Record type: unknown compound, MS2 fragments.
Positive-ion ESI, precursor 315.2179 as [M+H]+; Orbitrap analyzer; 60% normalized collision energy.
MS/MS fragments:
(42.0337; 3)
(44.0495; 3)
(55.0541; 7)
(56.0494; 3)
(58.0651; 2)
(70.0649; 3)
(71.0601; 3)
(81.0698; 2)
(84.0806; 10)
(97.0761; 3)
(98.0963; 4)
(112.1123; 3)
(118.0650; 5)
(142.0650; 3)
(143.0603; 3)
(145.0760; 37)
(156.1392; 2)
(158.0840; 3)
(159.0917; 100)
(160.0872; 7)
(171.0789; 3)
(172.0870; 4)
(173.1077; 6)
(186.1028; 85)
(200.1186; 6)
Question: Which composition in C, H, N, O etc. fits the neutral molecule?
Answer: C18H26N4O
Question: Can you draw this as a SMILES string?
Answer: Cc1ccc2ncnc(N3CCN(CC(C)(C)O)CC3C)c2c1
